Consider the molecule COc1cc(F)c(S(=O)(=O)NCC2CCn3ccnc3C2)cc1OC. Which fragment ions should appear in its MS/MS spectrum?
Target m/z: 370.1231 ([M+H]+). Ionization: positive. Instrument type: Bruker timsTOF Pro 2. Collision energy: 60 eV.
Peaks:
Low, up to 5%: 106.0534; 133.0768; 107.0609 [C6H7N2+]; 112.0331; 171.0460; 81.0457; 152.1190; 140.0279 [C5H6N3S+]; 326.0994 [C14H17FN3O3S+]. Mid, 5 to 30%: 354.0933 [C15H17FN3O4S+]; 135.0929; 150.1033; 119.0612; 143.0510 [C7H8FO2+]; 83.0618 [C4H7N2+]. High, over 30%: 121.0768.
